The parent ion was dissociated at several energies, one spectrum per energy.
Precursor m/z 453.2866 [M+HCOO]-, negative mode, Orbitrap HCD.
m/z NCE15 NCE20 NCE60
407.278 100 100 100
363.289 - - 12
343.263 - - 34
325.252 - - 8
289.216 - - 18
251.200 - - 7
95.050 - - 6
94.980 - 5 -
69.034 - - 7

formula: C24H40O5
class: Bile acids, alcohols and derivatives
np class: Terpenoids / Steroids / Cholane steroids
smiles: CC(CCC(=O)O)C1CCC2C3C(O)CC4CC(O)CCC4(C)C3CC(O)C12C
reported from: Homo sapiens, Caenorhabditis elegans
